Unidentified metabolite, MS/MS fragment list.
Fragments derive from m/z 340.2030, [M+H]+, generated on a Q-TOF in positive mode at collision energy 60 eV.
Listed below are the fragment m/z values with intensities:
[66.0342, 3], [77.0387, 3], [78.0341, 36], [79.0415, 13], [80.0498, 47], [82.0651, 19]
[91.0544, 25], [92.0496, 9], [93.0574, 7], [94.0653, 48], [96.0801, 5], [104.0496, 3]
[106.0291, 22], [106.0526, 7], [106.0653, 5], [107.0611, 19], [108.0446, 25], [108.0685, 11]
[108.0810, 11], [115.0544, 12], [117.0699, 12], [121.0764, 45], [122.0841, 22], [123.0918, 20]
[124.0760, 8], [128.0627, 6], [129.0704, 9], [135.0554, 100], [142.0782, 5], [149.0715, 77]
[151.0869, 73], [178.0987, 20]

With [M+H]+ as the ion type, we get M = 340.2030 - 1.0073 = 339.1957.
Q: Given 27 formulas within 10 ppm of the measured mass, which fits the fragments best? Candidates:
C17H26FN3O3 -0.3 ppm, 99%
C20H25N3O2 +3.1 ppm, 99%
C17H29N3O2S -6.9 ppm, 99%
C13H22FN9O +7.6 ppm, 99%
Tie-break: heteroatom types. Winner C20H25N3O2 (+3.1 ppm, RDBE 10); runner-up C17H26FN3O3 needs more element kinds.
With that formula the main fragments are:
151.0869 C8H11N2O+, loss of C12H15NO
149.0715 C8H9N2O+, loss of C12H17NO
135.0554 C7H7N2O+, loss of C13H19NO
121.0764 C7H9N2+, loss of C13H17NO2
108.0446 C6H6NO+, loss of C14H20N2O
94.0653 C6H8N+, loss of C14H18N2O2
91.0544 C7H7+, loss of C13H19N3O2; benzyl/tropylium
80.0498 C5H6N+, loss of C15H20N2O2
78.0341 C5H4N+, loss of C15H22N2O2
Fragment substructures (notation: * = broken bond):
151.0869 *C(=O)c1ccc(N(C)C)nc1
149.0715 *C(=O)c1ccc(N(C)C)nc1
121.0764 *c1ccc(N(C)C)nc1
108.0446 *C(=O)c1ccc(*)nc1
The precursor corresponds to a C20H25N3O2 species with structure CN(C)c1ccc(C(=O)N2CCC(c3ccccc3)C(CO)C2)cn1.
